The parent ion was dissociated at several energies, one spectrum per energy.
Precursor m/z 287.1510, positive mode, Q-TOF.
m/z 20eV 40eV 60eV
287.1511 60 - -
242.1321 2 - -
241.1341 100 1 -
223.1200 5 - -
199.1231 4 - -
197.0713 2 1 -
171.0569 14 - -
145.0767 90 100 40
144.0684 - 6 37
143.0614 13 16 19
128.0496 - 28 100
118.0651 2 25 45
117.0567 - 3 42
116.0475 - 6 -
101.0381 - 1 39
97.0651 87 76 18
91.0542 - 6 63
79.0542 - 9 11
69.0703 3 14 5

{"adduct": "[M+H]+", "formula": "C15H18N4O2", "smiles": "CC1(C)CC1C(=O)Nc1ccc(-n2cc(CO)nn2)cc1"}
